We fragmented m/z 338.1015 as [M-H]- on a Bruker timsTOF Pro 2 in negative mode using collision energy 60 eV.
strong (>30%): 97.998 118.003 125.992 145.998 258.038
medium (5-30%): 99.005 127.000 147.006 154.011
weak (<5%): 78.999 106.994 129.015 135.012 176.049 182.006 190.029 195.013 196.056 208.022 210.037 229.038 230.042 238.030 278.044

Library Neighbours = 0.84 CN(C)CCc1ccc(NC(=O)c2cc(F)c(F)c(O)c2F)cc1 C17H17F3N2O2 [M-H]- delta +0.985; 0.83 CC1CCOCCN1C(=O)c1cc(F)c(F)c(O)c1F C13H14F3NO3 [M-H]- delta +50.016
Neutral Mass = 339.1082
Candidate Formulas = C17H16F3NO3 (+1.6 ppm), C8H21F3N5O2PS (-5.3 ppm), C20H13N5O (-9.5 ppm); 70 CHNOPSFCl formulas within 10 ppm
Formula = C17H16F3NO3
Precursor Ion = C17H15F3NO3-
Rdbe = 9
Smiles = CN(C(=O)c1cc(F)c(F)c(O)c1F)C(CCO)c1ccccc1
Name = 2,4,5-trifluoro-3-hydroxy-N-(3-hydroxy-1-phenylpropyl)-N-methylbenzamide
